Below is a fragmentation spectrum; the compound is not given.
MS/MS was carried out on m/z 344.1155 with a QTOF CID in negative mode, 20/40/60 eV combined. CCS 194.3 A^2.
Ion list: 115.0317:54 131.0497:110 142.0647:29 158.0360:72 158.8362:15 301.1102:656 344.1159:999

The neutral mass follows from [M-H]- as 344.1155 + 1.0073 = 345.1228 Da.
Got 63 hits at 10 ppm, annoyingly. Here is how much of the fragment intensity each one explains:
C19H15N5O2 +0.6 ppm, 98%
C11H19N7O4S +2.5 ppm, 98%
C16H16FN5O3 -2.7 ppm, 98%
C17H20N3O3P -4.2 ppm, 98%
Tied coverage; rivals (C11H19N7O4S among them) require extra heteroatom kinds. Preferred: C19H15N5O2, +0.6 ppm, RDBE 15.
Product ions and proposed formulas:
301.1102 C18H13N4O-, loss of isocyanic acid (CHNO)
158.0360 C8H4N3O-, loss of C11H10N2O
115.0317 C7H3N2-, loss of C12H11N3O2
Interpreted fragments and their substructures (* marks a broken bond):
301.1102 *c1n[nH]c2ccc(NC(=O)c3ccc4nc(C)ccc4c3)cc12
158.0360 *c1ccc2[nH]nc(C(N)=O)c2c1
115.0317 *c1ccc2[nH]nc(*)c2c1
Taken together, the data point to N-(3-carbamoyl-1H-indazol-5-yl)-2-methylquinoline-6-carboxamide (C19H15N5O2; Cc1ccc2cc(C(=O)Nc3ccc4[nH]nc(C(N)=O)c4c3)ccc2n1).
